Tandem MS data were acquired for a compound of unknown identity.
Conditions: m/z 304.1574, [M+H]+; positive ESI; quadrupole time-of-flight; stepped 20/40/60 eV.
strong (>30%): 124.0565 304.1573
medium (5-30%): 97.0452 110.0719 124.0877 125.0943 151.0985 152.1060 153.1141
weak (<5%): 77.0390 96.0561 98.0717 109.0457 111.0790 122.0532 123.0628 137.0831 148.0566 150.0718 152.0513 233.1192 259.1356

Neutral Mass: 303.1495
Precursor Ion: C15H19FN5O+
Fragments: 148.0566 C9H7FN+, 124.0565 C7H7FN+, 122.0532 C8H7F+, 97.0452 C6H6F+
Diagnostic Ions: 109.0457 = fluorobenzyl
Formula: C15H18FN5O
Rdbe: 9
Groups: amide; tertiary amine; benzene ring; aryl fluoride
Smiles: CCc1nnc2n1CCN(C(C(N)=O)c1ccc(F)cc1)C2
